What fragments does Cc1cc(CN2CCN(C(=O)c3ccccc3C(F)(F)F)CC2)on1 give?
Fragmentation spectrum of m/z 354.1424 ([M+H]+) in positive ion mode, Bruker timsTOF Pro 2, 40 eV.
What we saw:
mz[145.027]=15 C7H4F3+
mz[173.022]=100 C8H4F3O+
mz[242.079]=6 C12H11F3NO+
mz[271.106]=11 C13H14F3N2O+
CCS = 180.9
